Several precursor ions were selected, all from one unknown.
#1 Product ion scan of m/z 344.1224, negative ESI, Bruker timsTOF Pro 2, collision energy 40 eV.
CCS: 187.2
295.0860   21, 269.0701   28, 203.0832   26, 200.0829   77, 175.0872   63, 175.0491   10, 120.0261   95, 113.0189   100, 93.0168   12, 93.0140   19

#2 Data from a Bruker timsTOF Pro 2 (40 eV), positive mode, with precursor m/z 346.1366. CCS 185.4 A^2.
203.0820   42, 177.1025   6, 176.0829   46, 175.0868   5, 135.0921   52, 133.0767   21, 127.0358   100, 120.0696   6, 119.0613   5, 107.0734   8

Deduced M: 345.1297 from 344.1224 as [M-H]-; 345.1293 from 346.1366 as [M+H]+.
{"formula": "C18H17F2N3O2", "fragments": "from the [M+H]+ precursor, 203.0820 C11H11N2O2+, 177.1025 C10H13N2O+, 135.0921 C8H11N2+, 127.0358 C7H5F2+, 107.0734 C7H9N+", "smiles": "CN1CCC(=O)Nc2cc(C(=O)NCc3cc(F)ccc3F)ccc21"}
